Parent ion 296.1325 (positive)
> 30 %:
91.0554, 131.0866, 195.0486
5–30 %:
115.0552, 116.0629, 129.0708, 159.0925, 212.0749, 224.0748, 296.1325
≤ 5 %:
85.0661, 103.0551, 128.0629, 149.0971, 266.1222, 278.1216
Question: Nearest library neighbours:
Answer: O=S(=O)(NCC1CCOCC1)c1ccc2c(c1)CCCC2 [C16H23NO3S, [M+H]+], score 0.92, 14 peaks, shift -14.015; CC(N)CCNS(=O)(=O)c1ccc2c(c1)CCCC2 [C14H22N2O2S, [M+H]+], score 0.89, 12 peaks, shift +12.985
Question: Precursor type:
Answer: [M+H]+
Question: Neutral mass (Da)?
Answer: 295.1242
Question: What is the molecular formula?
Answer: C15H21NO3S
Question: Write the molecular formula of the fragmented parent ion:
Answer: C15H22NO3S+
Question: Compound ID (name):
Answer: N-[(3-methyloxetan-3-yl)methyl]-5,6,7,8-tetrahydronaphthalene-2-sulfonamide
Question: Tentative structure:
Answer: CC1(CNS(=O)(=O)c2ccc3c(c2)CCCC3)COC1
Question: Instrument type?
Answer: Bruker timsTOF Pro 2
Question: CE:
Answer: stepped 20/40/60 eV
Question: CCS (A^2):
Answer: 167.4
